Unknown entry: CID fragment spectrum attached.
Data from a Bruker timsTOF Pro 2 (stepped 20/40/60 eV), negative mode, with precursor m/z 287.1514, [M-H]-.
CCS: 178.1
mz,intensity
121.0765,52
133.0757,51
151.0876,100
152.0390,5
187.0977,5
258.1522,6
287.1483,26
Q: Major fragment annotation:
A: 187.0977 C10H11N4-, 151.0876 C8H11N2O-, 133.0757 C8H9N2-, 121.0765 C7H9N2-
Q: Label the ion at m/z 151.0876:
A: C8H11N2O-
Q: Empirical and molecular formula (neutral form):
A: C15H20N4O2
Q: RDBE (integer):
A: 8
Q: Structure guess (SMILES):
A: Cn1cccc1CNC(=O)C1CCCOC1c1ccn[nH]1
Q: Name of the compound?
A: (2R,3R)-N-[(1-methyl-1H-pyrrol-2-yl)methyl]-2-(1H-pyrazol-5-yl)oxane-3-carboxamide
